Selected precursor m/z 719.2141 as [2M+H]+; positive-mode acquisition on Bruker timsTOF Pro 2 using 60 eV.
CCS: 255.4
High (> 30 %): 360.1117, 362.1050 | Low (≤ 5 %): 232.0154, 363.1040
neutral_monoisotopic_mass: 359.1037
Chemical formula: C18H18ClN3O3
What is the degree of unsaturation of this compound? 11
Propose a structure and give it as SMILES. O=C1CCCC(CNC(=O)c2ccc(Oc3ccncc3)c(Cl)c2)N1
Identify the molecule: 3-chloro-N-{[(2R)-6-oxopiperidin-2-yl]methyl}-4-(pyridin-4-yloxy)benzamide
